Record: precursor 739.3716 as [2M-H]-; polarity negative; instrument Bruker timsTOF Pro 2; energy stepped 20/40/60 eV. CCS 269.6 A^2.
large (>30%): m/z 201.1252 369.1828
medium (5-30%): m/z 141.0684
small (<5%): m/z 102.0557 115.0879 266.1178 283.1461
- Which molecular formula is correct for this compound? C21H26N2O4
- Structure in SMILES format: CC(CNC(=O)C(NC(=O)Cc1ccc2ccccc2c1)C(C)C)C(=O)O
